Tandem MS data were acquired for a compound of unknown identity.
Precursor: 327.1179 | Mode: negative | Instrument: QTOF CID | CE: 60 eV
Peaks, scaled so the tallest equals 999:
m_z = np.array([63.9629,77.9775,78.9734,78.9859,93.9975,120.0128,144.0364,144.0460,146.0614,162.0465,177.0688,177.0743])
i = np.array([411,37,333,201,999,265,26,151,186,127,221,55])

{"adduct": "[M-H-H2O]-", "neutral_mass": "346.1351", "formula": "C18H22N2O3S", "rdbe": "9", "smiles": "CN(Cc1ccc(-c2ccccc2)cc1)C(=O)CS(=O)(=O)N(C)C", "name": "N-({[1,1'-biphenyl]-4-yl}methyl)-2-(dimethylsulfamoyl)-N-methylacetamide"}
